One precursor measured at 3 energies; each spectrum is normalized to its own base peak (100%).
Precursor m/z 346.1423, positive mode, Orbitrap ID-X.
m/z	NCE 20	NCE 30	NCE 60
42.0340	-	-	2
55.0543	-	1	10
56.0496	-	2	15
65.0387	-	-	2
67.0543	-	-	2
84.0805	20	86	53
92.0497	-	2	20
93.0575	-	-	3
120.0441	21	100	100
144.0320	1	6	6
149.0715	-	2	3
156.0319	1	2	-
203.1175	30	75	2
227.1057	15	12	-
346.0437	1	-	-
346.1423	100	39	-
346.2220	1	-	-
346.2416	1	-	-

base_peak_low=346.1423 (C17H21ClN5O+); base_peak_high=120.0441 (C7H6NO+)
Precursor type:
[M+H]+
State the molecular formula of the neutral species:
C17H20ClN5O
Identify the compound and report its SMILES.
CN(c1ncc(Cl)cn1)C1CCN(C(=O)Cc2cccnc2)CC1
Name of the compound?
1-{4-[(5-chloropyrimidin-2-yl)(methyl)amino]piperidin-1-yl}-2-(pyridin-3-yl)ethan-1-one
